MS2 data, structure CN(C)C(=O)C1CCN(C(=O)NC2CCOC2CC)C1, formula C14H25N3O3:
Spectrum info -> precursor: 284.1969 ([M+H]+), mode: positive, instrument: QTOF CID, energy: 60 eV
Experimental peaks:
strong (>30%): 72.0456 114.0923
medium (5-30%): 70.0659 98.0611 112.0762
weak (<5%): 77.0400 79.0552 80.0506 81.0710 96.0455
